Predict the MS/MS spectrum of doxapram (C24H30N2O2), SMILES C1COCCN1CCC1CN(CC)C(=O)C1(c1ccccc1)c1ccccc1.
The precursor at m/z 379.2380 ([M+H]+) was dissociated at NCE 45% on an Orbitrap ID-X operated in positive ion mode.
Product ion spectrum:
mz[58.0652] = 0.051
mz[82.0651] = 0.183
mz[91.0542] = 0.361
mz[96.0808] = 0.275
mz[97.0886] = 1.000
mz[100.0757] = 0.047
mz[105.0699] = 0.041
mz[117.0699] = 0.090
mz[129.0699] = 0.344
mz[143.0856] = 0.473
mz[157.0649] = 0.028
mz[167.0857] = 0.518
mz[195.0807] = 0.032
mz[207.1172] = 0.023
mz[264.1750] = 0.148
mz[292.1700] = 0.120
